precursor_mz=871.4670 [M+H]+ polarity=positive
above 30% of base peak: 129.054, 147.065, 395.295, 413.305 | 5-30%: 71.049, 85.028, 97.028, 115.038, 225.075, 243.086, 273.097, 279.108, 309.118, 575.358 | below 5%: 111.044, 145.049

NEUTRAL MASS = 870.4613
FORMULA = C44H70O17
NP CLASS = Terpenoids; Steroids; Spirostane steroids
GROUPS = alcohol; glycoside; steroid-type tetracycle
SMILES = CC1CCC2(OC1)OC1CC3C4CC=C5CC(OC6OC(CO)C(OC7OC(CO)C(O)C7O)C(O)C6OC6OC(C)C(O)C(O)C6O)CCC5(C)C4CCC3(C)C1(O)C2C
NAME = PolyphyllinH
INSTRUMENT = Orbitrap ID-X
COLLISION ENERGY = NCE 20%
